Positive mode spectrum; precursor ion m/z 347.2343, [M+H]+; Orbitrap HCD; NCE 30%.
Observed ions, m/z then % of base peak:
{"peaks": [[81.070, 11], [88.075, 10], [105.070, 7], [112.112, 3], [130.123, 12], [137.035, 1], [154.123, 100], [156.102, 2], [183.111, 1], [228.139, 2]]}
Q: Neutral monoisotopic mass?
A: 346.2256
Q: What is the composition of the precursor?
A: C20H31N2O3+
Q: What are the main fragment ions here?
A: 154.123 C9H16NO+, 105.070 C8H9+, 88.075 C4H10NO+, 81.070 C6H9+
Q: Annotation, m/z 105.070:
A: C8H9+
Q: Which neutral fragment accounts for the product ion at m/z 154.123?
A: C11H15NO2
Q: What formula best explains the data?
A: C20H30N2O3
Q: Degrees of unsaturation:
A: 7
Q: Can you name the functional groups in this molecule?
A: amide; methoxy; tertiary amine; benzene ring; morpholine
Q: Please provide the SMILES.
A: COCc1cccc(CNC(=O)CC2(N3CCOCC3)CCCC2)c1
